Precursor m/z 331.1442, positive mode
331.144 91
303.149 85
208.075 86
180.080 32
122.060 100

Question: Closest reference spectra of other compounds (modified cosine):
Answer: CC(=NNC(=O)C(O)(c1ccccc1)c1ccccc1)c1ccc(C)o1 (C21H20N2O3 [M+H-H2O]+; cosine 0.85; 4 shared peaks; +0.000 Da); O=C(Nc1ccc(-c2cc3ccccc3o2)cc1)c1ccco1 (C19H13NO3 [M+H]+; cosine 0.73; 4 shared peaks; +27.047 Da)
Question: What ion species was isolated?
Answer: [M+H-H2O]+
Question: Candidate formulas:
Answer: C21H20N2O3 (+0.3 ppm), C15H25ClF4O2 (-1.2 ppm), C14H20N8OS (-1.7 ppm), C17H24F3O2P (+2.5 ppm), C10H23ClF2N6O3 (-3.8 ppm); 33 CHNOPSFCl formulas within 5 ppm
Question: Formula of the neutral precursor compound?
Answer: C21H20N2O3
Question: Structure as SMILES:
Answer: c1(C=NNC(=O)COc2ccc3ccccc3c2)cccc(OCC)c1
Question: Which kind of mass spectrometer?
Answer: Orbitrap ID-X
Question: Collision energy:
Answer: NCE 20%
